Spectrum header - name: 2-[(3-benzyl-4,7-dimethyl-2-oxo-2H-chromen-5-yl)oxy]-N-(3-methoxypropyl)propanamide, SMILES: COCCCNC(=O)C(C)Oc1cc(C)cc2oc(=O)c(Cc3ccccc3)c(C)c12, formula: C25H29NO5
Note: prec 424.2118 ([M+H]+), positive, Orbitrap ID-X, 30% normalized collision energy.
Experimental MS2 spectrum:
m/z 58.0652 13.8 <C3H8N+>, 91.0544 23.8 <C7H7+>, 112.0760 22.4 <C6H10NO+>, 113.0838 100.0 <C6H11NO+>, 116.1074 27.4 <C6H14NO+>, 281.1191 11.1 <C18H17O3+>, 307.1355 10.0, 392.1883 29.5 <C24H26NO4+>.
